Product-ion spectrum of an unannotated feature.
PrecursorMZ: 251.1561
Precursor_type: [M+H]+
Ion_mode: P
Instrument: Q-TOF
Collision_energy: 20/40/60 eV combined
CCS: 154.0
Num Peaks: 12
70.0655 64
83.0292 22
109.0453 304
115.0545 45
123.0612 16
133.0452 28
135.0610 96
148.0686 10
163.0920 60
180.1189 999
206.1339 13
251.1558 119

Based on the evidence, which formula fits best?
C14H19FN2O
Structure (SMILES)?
CC(N)C(=O)N1CCCC1Cc1cccc(F)c1
Name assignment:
(2R)-2-amino-1-{2-[(3-fluorophenyl)methyl]pyrrolidin-1-yl}propan-1-one
